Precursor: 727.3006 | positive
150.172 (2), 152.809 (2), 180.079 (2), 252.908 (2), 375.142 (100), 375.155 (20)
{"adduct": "[2M+Na]+", "formula": "C18H25ClN2O3", "smiles": "CC(NC(=O)CN1CCOC2(CCOCC2)C1)c1ccc(Cl)cc1", "instrument": "Bruker timsTOF Pro 2", "collision_energy": "40 eV", "ccs": "269.5"}
